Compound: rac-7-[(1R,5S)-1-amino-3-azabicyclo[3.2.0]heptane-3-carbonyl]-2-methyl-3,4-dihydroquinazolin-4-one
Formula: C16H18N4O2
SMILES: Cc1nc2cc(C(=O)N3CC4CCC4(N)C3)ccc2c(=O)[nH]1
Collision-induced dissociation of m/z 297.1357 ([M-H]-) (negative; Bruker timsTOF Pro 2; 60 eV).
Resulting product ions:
**over 30%** 158.0479
**5 to 30%** 215.0857 251.0941
